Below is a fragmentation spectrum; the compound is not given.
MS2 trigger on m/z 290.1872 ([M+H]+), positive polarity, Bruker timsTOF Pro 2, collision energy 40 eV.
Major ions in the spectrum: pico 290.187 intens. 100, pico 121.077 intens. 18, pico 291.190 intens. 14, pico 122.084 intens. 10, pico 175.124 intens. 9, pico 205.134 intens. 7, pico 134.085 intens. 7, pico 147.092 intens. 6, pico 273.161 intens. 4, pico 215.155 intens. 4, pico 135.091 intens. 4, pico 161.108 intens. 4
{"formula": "C16H23N3O2", "smiles": "Cc1cc(N2CCC(C3OCCC3C(N)=O)CC2)ccn1"}
